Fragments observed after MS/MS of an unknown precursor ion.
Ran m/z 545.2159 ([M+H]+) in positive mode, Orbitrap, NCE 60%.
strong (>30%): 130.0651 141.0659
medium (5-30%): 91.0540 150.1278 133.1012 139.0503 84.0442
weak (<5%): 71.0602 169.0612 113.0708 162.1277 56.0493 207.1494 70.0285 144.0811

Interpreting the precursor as [M+H]+ gives M = 545.2159 - 1.0073, i.e. 544.2086 Da.
Elemental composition C26H33N4O7P (-0.1 ppm, RDBE 13), picked from 248 formulas within 5 ppm.
Main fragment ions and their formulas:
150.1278 C10H16N+, loss of C16H18N3O7P
141.0659 C6H9N2O2+, loss of C20H25N2O5P
139.0503 C6H7N2O2+, loss of C20H27N2O5P
133.1012 C10H13+, loss of C16H21N4O7P
130.0651 C9H8N+, loss of C17H26N3O7P; indolylmethyl (quinolinium)
113.0708 C5H9N2O+, loss of C21H25N2O6P
91.0540 C7H7+, loss of C19H27N4O7P; benzyl/tropylium
84.0442 C4H6NO+, loss of C22H28N3O6P
71.0602 C3H7N2+, loss of C23H27N2O7P
Each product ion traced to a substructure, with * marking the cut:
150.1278 *NCCCCc1ccccc1
141.0659 *CCCNC(=O)CNC(*)=O
139.0503 *CCCNC(=O)CNC(*)=O
133.1012 *CCCCc1ccccc1
Which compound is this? BRCA1-IN-2, C26H33N4O7P, SMILES O=C(CNC(=O)C(COP(=O)(O)O)NC(=O)CCc1c[nH]c2ccccc12)NCCCCc1ccccc1.
